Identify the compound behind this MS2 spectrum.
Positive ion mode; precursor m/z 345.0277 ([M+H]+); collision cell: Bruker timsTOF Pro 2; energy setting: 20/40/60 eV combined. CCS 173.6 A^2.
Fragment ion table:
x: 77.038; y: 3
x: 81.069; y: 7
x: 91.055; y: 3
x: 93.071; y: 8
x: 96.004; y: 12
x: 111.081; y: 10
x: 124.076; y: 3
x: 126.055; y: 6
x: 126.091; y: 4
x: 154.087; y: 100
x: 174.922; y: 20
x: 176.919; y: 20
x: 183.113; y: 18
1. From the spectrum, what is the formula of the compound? C13H17BrN2O2S
2. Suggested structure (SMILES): C(=O)(NCc1ccc(Br)s1)N1CCC2(CCOC2)C1
